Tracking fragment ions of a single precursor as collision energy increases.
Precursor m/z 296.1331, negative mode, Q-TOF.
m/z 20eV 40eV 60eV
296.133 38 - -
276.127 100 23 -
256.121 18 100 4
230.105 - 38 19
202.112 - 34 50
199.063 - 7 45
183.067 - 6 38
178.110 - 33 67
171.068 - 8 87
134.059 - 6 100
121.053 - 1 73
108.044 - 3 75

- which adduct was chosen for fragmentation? [M-H]-
- What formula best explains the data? C13H17F2N5O
- Structure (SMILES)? C1(F)(F)CC(C(=O)Nc2cnc(N3CCNCC3)nc2)C1
